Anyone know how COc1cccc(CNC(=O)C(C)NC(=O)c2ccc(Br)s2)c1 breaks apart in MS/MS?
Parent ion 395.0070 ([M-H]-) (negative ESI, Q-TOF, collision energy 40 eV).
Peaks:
m/z 160.906 (100) C4H2BrS- | 233.093 (71) C12H13N2O3- | 78.918 (27) Br- | 218.068 (11) | 80.980 (6) C4HS- | 108.055 (3) | 234.091 (3).
Collision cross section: 181.6
